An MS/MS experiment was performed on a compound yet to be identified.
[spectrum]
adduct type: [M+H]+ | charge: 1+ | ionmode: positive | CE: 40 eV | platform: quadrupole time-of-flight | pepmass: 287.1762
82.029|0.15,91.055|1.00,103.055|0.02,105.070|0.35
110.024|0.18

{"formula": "C17H22N2O2", "smiles": "CC(C)C(CNC(=O)Cc1ccon1)Cc1ccccc1"}
